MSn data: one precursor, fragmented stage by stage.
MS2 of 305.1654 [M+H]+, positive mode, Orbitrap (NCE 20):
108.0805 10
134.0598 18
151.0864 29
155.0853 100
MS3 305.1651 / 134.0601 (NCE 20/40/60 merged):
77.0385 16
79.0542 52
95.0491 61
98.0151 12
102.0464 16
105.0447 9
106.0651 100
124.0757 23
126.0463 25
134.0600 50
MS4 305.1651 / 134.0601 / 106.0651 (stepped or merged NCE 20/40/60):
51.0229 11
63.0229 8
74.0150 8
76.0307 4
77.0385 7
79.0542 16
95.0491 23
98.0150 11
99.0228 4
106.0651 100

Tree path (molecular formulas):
C20H21N2O+, minus C12H13N gives C8H8NO+, minus CO gives C7H8N+
{"formula": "C20H20N2O", "class": "Naphthalenes", "smiles": "Cc1ccc(N)cc1C(=O)NC(C)c1cccc2ccccc12"}
